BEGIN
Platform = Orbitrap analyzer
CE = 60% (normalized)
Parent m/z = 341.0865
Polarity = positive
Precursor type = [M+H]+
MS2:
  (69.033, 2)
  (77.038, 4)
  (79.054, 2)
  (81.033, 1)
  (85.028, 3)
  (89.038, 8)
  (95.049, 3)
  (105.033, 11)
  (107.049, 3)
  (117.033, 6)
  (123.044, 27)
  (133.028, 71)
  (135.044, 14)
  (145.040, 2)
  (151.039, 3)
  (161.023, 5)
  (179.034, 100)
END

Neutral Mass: 340.0794
Precursor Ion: C15H17O9+
Formula: C15H16O9
Rdbe: 8
Class: Phenylpropanoids and polyketides > Coumarins and derivatives > Coumarin glycosides
Np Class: Shikimates and Phenylpropanoids > Coumarins
Groups: phenol, alcohol, glycoside, benzene ring
Smiles: O=c1ccc2ccc(O)c(OC3OC(CO)C(O)C(O)C3O)c2o1
Name: Daphnetin-8-glucoside
Reported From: Rhododendron lepidotum, Daphne oleoides, Daphne tangutica, Daphne pedunculata, among others
